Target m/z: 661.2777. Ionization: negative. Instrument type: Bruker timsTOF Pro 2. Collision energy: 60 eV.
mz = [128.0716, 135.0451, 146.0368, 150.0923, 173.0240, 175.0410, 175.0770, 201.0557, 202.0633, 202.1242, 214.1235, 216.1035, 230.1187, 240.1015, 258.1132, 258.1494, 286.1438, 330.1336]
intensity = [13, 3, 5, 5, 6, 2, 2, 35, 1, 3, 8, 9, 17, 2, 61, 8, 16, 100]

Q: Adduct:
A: [2M-H]-
Q: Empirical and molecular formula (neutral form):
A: C18H21NO5
Q: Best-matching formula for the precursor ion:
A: C36H41N2O10-
Q: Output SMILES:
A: O=C(O)C1CCCCN1C(=O)C1CC1c1ccc2c(c1)OCCO2
